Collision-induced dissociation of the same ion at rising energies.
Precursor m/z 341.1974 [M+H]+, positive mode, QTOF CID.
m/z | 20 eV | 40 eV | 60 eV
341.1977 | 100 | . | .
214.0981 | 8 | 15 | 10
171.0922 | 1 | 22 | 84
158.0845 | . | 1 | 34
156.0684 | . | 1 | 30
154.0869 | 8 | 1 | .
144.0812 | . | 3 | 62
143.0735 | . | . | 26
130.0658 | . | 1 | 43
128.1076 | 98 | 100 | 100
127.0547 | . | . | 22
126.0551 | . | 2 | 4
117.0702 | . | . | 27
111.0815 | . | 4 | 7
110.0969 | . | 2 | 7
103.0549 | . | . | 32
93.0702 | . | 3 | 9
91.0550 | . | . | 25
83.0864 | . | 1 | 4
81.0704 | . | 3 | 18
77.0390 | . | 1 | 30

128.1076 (C7H14NO+) becomes the base peak at high energy, while 341.1977 (C19H25N4O2+) holds that role at low energy.
{"fragments": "214.0981 C12H12N3O+, 171.0922 C11H11N2+, 158.0845 C10H10N2+, 156.0684 C10H8N2+, 130.0658 C9H8N+, 128.1076 C7H14NO+, 103.0549 C8H7+, 91.0550 C7H7+", "formula": "C19H24N4O2", "name": "N-{2-[4-(1H-pyrazol-1-yl)phenyl]ethyl}-2-oxa-7-azaspiro[4.4]nonane-7-carboxamide", "smiles": "O=C(NCCc1ccc(-n2cccn2)cc1)N1CCC2(CCOC2)C1"}
